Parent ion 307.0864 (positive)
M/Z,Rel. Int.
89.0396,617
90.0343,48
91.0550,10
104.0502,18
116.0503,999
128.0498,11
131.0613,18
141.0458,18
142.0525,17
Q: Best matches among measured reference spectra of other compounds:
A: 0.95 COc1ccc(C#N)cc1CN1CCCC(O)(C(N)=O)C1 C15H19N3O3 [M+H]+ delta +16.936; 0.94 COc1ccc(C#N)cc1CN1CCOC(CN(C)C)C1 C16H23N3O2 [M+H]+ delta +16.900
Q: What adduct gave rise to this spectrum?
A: [M+H]+
Q: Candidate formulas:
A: C9H17ClF2N2O5 (-0.9 ppm), C13H14N4O3S (+1.5 ppm), C13H17ClF2N2S (+7.3 ppm); 66 CHNOPSFCl formulas within 10 ppm
Q: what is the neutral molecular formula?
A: C13H14N4O3S
Q: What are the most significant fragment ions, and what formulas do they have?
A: 116.0503 C8H6N+; 89.0396 C7H5+
Q: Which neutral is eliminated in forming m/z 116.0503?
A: C5H9N3O3S
Q: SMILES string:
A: CCCn1c(O)nnc1S(=O)(=O)Cc1ccccc1C#N
Q: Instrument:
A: Bruker timsTOF Pro 2
Q: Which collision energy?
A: 60 eV
Q: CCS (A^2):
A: 161.5
